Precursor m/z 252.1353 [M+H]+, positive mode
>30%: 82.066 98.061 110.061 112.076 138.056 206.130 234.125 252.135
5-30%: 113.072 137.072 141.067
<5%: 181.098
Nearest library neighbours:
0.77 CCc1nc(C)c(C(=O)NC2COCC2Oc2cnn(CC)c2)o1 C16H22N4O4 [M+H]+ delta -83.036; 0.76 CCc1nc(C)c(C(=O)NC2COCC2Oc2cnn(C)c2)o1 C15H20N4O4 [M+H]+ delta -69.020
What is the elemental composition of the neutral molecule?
C12H17N3O3
Which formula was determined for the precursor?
C12H18N3O3+
Main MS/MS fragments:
234.125 C12H16N3O2+; 206.130 C11H16N3O+; 141.067 C6H9N2O2+; 138.056 C7H8NO2+; 112.076 C6H10NO+; 110.061 C6H8NO+; 98.061 C5H8NO+; 82.066 C5H8N+
Which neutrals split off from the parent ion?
H2O (water) to 234.125
Identify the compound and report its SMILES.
N1(C)CCC(NC(=O)c2oc(CC)nc2C)C1=O
MS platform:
Bruker timsTOF Pro 2
Energy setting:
stepped 20/40/60 eV
